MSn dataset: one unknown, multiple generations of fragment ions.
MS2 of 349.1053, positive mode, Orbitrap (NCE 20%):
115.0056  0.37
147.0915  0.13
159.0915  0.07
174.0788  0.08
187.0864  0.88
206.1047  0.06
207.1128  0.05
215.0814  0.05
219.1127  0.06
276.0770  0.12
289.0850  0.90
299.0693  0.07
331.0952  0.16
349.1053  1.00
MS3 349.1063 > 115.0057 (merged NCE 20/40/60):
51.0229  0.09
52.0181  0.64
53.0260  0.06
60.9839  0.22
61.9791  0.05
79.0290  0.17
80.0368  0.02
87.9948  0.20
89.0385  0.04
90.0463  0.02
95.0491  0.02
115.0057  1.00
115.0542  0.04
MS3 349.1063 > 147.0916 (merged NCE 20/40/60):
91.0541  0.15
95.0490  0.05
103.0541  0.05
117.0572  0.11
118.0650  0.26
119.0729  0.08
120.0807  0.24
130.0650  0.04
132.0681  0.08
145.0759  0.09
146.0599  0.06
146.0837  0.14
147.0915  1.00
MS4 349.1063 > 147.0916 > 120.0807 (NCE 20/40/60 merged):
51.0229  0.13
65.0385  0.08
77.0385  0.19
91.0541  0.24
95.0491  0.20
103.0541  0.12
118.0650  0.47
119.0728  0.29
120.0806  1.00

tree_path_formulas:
C16H18ClN4O3+ -(C12H14N2O3)-> C4H4ClN2+
C16H18ClN4O3+ -(C7H7ClN2O3)-> C9H11N2+ -(CHN)-> C8H10N+
ADDUCT: [M+H]+
FORMULA: C16H17ClN4O3
SMILES: COCC(=O)N1CCc2cc(NC(=O)Cn3cc(Cl)cn3)ccc21
